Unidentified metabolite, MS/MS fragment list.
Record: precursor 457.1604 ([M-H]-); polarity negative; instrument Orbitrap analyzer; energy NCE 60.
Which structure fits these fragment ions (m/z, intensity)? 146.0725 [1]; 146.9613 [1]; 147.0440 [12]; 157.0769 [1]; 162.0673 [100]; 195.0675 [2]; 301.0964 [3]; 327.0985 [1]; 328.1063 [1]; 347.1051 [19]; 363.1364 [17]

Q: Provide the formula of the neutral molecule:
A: C22H21F3N6O2
Q: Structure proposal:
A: C=CC(=O)Nc1cc(C)ccc1Nc1nc(Nc2cc(OC)ncc2C)ncc1C(F)(F)F
